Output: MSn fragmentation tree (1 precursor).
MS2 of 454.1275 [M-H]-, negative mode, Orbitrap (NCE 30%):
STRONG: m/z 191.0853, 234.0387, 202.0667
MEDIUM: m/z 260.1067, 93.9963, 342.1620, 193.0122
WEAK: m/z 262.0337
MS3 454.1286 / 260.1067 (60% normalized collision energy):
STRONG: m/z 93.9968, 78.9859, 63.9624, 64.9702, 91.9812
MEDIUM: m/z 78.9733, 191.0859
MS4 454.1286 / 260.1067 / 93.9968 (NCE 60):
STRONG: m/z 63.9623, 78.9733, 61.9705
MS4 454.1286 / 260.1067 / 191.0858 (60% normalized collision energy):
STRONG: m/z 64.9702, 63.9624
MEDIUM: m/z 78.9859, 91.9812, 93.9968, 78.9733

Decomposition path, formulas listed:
C20H25FN3O4S2-, minus C10H7FOS gives C10H18N3O3S-, minus C9H14N2O gives CH4NO2S-
C20H25FN3O4S2-, minus C10H7FOS gives C10H18N3O3S-, minus C3H3NO gives C7H15N2O2S-
1. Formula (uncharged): C20H26FN3O4S2
2. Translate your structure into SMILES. N(CC1CCCCN1C(=O)C1CSC2(c3ccc(F)cc3)CCC(=O)N12)S(C)(=O)=O
